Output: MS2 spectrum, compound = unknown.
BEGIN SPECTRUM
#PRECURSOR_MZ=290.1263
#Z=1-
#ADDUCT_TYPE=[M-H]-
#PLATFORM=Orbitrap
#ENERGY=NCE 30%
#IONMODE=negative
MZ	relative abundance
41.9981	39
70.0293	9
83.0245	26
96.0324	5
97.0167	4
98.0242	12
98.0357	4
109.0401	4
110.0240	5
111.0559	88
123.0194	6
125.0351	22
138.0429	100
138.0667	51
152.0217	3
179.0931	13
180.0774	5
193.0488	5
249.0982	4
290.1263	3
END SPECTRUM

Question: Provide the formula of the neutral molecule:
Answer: C13H17N5O3
Question: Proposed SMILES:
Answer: Cc1noc(C)c1NC(=O)Cn1nc2n(c1=O)CCCC2
